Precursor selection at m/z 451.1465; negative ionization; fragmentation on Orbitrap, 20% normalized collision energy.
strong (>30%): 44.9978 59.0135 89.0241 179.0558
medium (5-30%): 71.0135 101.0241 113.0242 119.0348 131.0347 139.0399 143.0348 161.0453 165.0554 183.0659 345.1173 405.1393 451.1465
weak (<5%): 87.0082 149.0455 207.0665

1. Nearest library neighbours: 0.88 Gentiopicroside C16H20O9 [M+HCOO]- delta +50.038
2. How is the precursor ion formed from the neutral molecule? [M+HCOO]-
3. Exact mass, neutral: 406.1475
4. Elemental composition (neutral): C17H26O11
5. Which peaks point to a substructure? 113.0242 = hexuronic-acid or hexose ring fragment; 59.0135 = acetate or sugar cross-ring ion
6. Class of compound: Lipids and lipid-like molecules > Prenol lipids > Terpene glycosides
7. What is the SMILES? CC(=O)OC1(C)CC(O)C2(O)C=COC(OC3OC(CO)C(O)C(O)C3O)C12
8. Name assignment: 8-O-Acetylharpagide
9. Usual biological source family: Lamiaceae
